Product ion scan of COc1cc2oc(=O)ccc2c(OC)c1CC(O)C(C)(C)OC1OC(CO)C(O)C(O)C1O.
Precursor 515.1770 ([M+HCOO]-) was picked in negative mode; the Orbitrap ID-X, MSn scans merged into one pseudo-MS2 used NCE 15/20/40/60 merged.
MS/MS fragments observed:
strong (>30%): 242.021 257.044 257.081 [C15H13O4-]
medium (5-30%): 59.014 [C2H3O2-] 158.037 [C10H6O2-] 214.027 [C12H6O4-] 227.034 437.143 [C21H25O10-]
